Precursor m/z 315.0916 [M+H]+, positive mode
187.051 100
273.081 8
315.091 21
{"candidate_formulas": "C15H14N4O2S (+1.8 ppm), C12H12F2N4O4 (+5.3 ppm), C10H14F4N4OS (+6.0 ppm), C9H16ClF5N2O2 (+7.2 ppm); 66 CHNOPSFCl formulas within 10 ppm", "formula": "C15H14N4O2S", "fragments": "273.081 C13H13N4OS+, 187.051 C10H7N2O2+", "groups": "amide; benzene ring; thiazole", "smiles": "CCc1cnc(NC(=O)c2ccccc2-c2nnc(C)o2)s1", "instrument": "Bruker timsTOF Pro 2", "collision_energy": "20 eV", "ccs": "168.6"}
